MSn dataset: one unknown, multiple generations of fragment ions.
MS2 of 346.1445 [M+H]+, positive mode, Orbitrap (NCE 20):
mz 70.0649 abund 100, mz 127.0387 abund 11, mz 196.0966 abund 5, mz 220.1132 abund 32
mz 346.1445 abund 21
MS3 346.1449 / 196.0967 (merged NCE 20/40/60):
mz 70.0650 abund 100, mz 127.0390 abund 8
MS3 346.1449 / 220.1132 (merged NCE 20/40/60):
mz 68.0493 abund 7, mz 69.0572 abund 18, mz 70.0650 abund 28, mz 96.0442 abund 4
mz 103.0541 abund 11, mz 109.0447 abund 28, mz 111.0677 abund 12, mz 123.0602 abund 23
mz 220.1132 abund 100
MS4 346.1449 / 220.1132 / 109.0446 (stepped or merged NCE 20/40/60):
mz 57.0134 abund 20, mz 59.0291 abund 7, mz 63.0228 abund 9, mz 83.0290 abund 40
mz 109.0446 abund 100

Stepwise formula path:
C19H21FNO4+, minus C9H7FO gives C10H14NO3+
C19H21FNO4+, minus C6H6O3 gives C13H15FNO+, minus C6H9NO gives C7H6F+
{"formula": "C19H20FNO4", "smiles": "Cc1cc(OC2CCN(C(=O)CCc3ccccc3F)C2)cc(=O)o1"}
